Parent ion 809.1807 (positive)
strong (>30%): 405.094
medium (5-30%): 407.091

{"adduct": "[2M+H]+", "neutral_mass": "404.0864", "formula": "C19H20N2O4S2", "instrument": "Bruker timsTOF Pro 2", "collision_energy": "20 eV", "ccs": "275.8"}
